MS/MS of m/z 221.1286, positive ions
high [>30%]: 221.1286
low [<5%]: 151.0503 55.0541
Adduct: [M+H]+
Candidate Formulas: C12H16N2O2 (+0.7 ppm), C9H17FN2O3 (-4.5 ppm), C7H17ClN6 (+4.5 ppm)
Formula: C12H16N2O2
Precursor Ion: C12H17N2O2+
Smiles: CC1CCCCN1c1cc(C(=O)O)ccn1
Instrument: Orbitrap ID-X
Collision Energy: NCE 20
